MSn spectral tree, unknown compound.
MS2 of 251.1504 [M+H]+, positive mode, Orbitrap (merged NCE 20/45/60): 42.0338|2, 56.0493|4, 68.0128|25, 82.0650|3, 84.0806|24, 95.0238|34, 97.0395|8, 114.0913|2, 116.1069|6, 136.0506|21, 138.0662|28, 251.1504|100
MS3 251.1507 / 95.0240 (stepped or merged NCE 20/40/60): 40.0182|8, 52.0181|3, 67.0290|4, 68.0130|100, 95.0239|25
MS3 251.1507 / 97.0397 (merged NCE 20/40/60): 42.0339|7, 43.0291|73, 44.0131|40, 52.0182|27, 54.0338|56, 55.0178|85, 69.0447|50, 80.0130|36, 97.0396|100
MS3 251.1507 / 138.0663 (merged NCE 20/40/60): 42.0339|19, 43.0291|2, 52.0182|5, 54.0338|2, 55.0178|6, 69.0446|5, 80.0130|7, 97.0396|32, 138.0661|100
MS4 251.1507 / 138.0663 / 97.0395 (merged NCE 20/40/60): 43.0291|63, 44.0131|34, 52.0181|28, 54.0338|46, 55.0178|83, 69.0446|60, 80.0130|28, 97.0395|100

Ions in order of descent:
C12H19N4O2+, minus C6H11NO gives C6H8N3O+, minus C2H3N gives C4H5N2O+
formula	C12H18N4O2
smiles	COC1CCCN(C(=O)c2cnc(C)nc2N)C1
